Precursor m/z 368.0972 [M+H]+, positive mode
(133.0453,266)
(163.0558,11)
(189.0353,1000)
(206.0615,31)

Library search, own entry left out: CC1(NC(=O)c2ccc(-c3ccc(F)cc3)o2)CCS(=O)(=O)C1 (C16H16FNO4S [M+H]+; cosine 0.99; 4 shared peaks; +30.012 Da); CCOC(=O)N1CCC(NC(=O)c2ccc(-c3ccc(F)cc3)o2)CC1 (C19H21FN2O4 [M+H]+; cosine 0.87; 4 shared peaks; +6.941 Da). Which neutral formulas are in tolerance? C12H17Cl2F2N7 (+2.4 ppm), C17H18FNO5S (+2.6 ppm), C20H15ClFN3O (+3.1 ppm), C23H11F2N3 (-5.9 ppm), C11H23F2NO6S2 (-9.7 ppm); 120 CHNOPSFCl formulas within 10 ppm. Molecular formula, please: C17H18FNO5S. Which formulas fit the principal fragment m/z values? 206.0615 C11H9FNO2+; 189.0353 C11H6FO2+; 133.0453 C9H6F+. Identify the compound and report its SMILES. N(CC1(O)CCS(=O)(=O)CC1)C(=O)c1ccc(-c2ccccc2F)o1. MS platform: Bruker timsTOF Pro 2. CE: 40 eV. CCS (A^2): 186.6.
